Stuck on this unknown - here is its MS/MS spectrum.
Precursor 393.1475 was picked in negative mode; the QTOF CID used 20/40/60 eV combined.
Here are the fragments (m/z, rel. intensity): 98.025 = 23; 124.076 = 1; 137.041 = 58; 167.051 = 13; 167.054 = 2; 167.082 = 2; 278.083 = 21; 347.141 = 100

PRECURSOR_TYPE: [M+HCOO]-
Monoisotopic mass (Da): 348.1485
What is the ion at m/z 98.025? C4H4NO2-
What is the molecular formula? C18H21FN2O4
Index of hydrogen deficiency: 9
Substructures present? amide, lactam, benzene ring, aryl fluoride
Inferred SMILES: O=C(NCCc1cc(F)cc2c1OCOC2)C1CC(=O)N(C2CC2)C1
